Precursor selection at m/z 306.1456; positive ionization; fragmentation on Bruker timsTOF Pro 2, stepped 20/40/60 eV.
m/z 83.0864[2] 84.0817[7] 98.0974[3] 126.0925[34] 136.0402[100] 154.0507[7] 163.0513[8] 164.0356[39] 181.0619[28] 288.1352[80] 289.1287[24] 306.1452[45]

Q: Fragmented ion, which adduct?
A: [M+H]+
Q: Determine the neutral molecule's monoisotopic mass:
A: 305.1376
Q: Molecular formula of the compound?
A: C15H19N3O4
Q: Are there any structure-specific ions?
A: 84.0817 = tetrahydropyridinium (piperidine type)
Q: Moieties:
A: amide, lactam, pyridine
Q: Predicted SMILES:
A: CC1(C)NC(=O)CCC1NC(=O)c1cc2c(cn1)OCCO2
